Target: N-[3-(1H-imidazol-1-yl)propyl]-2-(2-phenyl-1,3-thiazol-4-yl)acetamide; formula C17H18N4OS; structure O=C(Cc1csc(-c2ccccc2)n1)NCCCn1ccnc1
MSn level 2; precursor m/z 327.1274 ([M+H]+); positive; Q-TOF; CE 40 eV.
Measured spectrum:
#m/e,norm. int.,Ion
135.061,117,
162.079,78,
174.038,1000,C10H8NS+
176.037,58,
201.049,232,C11H9N2S+
202.033,331,C11H8NOS+
231.059,52,C12H11N2OS+
259.091,109,C14H15N2OS+
CCS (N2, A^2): 174.9
